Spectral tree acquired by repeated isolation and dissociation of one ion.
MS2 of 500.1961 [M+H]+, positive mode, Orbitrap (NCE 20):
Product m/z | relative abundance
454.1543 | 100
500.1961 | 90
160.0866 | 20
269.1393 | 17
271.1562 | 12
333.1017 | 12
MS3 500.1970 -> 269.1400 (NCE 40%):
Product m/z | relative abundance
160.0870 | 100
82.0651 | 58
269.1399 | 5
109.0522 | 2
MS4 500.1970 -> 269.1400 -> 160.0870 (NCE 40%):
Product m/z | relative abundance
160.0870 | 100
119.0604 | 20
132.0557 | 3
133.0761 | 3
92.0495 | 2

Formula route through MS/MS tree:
C24H30N5O5S+ -(C9H13NO4S)-> C15H17N4O+ -(C6H7NO)-> C9H10N3+
MolecularFormula: C24H29N5O5S. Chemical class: Organoheterocyclic compounds / Benzimidazoles. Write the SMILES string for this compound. C1CN(S(=O)(=O)c2c(C)[nH]c(C)c2C(=O)OCC)CCC1C(=O)N1CCn2c1nc1ccccc12.
